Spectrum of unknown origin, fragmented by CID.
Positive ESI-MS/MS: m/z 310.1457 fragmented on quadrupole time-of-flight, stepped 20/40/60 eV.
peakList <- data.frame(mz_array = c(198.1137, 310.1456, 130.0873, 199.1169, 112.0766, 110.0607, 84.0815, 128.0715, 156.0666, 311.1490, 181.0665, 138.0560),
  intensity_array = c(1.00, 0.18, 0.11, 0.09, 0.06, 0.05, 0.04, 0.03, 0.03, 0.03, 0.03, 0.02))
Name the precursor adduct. [M+H]+
Enter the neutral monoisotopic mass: 309.1376
Best-matching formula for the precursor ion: C16H21FNO4+
Which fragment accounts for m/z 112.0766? C6H10NO+
What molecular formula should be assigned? C16H20FNO4
Double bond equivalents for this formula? 7
Which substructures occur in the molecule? carboxylic acid; amide; benzene ring; piperidine; aryl fluoride
Output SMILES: O=C(O)C1CCN(C(=O)CCCOc2ccc(F)cc2)CC1
